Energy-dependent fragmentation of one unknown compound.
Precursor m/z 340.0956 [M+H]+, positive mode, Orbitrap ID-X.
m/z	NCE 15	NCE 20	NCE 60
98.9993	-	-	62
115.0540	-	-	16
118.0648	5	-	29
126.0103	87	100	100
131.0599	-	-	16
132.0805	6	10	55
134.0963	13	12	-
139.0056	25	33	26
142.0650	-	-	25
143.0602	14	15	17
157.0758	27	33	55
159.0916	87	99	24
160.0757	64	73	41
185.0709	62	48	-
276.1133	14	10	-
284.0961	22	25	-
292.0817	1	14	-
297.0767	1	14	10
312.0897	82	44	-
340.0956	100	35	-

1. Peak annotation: 160.0757 C10H10NO+, 142.0650 C10H8N+, 134.0963 C9H12N+, 132.0805 C9H10N+, 118.0648 C8H8N+, 115.0540 C9H7+
2. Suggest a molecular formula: C17H14ClN5O
3. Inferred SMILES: C(=O)(c1nnn(-c2ccc(Cl)cc2)n1)N1c2ccccc2CC1C
